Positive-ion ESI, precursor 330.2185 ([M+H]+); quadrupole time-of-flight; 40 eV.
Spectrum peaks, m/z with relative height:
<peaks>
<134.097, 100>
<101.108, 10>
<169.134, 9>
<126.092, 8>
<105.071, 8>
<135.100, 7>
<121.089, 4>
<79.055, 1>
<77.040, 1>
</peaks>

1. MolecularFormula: C19H27N3O2
2. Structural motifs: amide; aniline nitrogen; benzene ring
3. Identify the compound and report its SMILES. Cc1cccc(C)c1NCC(=O)N1CCCN(C(=O)C2CC2)CC1
